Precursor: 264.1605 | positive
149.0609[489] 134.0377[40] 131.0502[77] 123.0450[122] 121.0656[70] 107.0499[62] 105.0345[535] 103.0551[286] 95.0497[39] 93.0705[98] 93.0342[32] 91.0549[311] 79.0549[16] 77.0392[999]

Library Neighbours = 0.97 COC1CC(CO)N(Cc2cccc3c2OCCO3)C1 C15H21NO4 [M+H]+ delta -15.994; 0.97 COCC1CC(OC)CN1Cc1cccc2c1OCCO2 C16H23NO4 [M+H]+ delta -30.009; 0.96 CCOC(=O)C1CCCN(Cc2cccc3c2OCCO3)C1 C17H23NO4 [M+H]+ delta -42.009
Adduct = [M+H]+
Neutral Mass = 263.1521
Formula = C15H21NO3
Precursor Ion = C15H22NO3+
Diagnostic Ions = 91.0549 = benzyl/tropylium; 77.0392 = phenyl
Groups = alcohol, secondary amine, benzene ring
Smiles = OC1CCC(NCc2cccc3c2OCCO3)CC1
Instrument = Bruker timsTOF Pro 2
Collision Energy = 60 eV
